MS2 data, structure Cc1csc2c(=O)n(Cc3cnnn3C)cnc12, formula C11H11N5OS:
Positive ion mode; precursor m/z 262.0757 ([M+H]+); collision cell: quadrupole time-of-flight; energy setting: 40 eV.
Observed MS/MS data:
96.0564, 99;
97.0645, 100;
149.0178, 70;
150.0017, 47;
167.0277, 19;
179.0282, 25;
191.0280, 23;
262.0760, 44
